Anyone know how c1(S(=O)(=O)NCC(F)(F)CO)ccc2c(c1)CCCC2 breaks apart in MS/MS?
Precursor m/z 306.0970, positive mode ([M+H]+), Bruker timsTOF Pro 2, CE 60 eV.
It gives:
Major (30-100%): 116.0629; 91.0548
Moderate (5-30%): 129.0707; 128.0628; 115.0550; 103.0548
Minor (0-5%): 131.0864; 127.0552
CCS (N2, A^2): 167.6
